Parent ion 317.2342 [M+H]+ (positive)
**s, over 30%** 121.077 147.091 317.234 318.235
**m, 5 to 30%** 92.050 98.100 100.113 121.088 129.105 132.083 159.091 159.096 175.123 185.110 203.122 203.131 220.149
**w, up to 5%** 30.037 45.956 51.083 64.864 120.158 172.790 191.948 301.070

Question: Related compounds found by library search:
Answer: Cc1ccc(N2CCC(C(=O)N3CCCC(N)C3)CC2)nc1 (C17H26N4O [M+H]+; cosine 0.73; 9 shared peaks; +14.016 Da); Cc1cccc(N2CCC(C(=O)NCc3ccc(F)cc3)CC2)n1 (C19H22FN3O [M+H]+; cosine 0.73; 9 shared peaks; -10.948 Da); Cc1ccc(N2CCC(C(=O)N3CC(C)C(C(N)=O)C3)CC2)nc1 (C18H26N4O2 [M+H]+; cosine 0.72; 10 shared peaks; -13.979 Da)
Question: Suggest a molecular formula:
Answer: C18H28N4O
Question: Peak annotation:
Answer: 175.123 C11H15N2+; 147.091 C9H11N2+; 121.088 C8H11N+; 121.077 C7H9N2+; 100.113 C6H14N+
Question: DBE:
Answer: 7
Question: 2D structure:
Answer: Cc1ccc(N2CCC(C(=O)N3CCC(N)CC3C)CC2)nc1
Question: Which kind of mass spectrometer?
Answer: Bruker timsTOF Pro 2
Question: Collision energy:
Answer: stepped 20/40/60 eV
Question: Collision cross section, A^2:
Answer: 250.9
